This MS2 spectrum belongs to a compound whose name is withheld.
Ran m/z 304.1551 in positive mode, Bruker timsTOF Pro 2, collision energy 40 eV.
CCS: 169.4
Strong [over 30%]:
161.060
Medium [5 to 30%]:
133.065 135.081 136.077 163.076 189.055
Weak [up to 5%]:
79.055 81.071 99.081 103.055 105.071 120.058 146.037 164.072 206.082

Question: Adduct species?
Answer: [M+H]+
Question: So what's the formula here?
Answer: C17H21NO4
Question: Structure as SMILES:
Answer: COc1ccc2c(CC(=O)NC3(C)CCOCC3)coc2c1
